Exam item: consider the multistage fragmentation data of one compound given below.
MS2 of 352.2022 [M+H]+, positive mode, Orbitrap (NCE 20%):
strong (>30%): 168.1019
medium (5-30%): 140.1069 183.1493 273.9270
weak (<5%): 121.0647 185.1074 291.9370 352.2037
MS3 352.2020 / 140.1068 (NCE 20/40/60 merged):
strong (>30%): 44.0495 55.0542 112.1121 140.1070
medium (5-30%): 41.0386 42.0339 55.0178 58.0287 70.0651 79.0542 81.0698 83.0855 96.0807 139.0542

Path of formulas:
C21H26N3O2+, minus C13H12N2O gives C8H14NO+
{"formula": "C21H25N3O2", "smiles": "O=C(CN1CCCCCCC1=O)NC(c1ccccc1)c1ccccn1"}
